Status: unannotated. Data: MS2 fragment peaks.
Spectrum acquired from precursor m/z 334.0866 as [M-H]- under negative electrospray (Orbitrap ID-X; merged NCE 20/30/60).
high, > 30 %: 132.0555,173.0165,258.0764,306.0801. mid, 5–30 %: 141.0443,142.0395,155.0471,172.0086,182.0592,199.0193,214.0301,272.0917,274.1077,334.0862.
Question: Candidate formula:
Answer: C16H13N7S
Question: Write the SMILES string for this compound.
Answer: Cc1cccnc1Nc1nc(-c2cccc(-n3cnnn3)c2)cs1
